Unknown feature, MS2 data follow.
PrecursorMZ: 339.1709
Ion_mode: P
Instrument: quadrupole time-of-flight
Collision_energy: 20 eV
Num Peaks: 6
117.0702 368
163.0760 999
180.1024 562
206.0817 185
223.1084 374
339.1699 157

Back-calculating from [M+H]+, 339.1709 - 1.0073 yields a neutral mass of 338.1636 Da.
Formula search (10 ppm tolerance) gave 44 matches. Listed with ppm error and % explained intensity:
C13H22N8OS -0.3 ppm, 100%
C17H23FN2O4 -1.7 ppm, 100%
C20H22N2O3 +1.7 ppm, 100%
Result: C20H22N2O3 (+1.7 ppm, RDBE 11). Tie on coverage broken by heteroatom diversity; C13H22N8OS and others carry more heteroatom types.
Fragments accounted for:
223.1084 C11H15N2O3+, loss of C9H8
206.0817 C11H12NO3+, loss of C9H11N
180.1024 C10H14NO2+, loss of C10H9NO
163.0760 C10H11O2+, loss of C10H12N2O
117.0702 C9H9+, loss of C11H14N2O3
Annotated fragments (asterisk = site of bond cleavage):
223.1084 *NC(=O)NCCc1ccc2c(c1)OCCO2
206.0817 *C(=O)NCCc1ccc2c(c1)OCCO2
180.1024 *NCCc1ccc2c(c1)OCCO2
163.0760 *CCc1ccc2c(c1)OCCO2
Compound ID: 1-[2-(2,3-dihydro-1,4-benzodioxin-6-yl)ethyl]-3-(2,3-dihydro-1H-inden-1-yl)urea; molecular formula C20H22N2O3; SMILES O=C(NCCc1ccc2c(c1)OCCO2)NC1CCc2ccccc21
